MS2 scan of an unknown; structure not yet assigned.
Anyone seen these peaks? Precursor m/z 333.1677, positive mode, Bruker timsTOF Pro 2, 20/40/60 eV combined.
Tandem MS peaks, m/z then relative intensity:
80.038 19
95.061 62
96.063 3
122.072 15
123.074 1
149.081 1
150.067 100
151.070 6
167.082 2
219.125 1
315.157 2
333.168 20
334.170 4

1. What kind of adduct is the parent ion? [M+H]+
2. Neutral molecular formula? C15H20N6O3
3. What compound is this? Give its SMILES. CN(C)c1cnc(C(=O)NC2COCC2Oc2cnn(C)c2)cn1
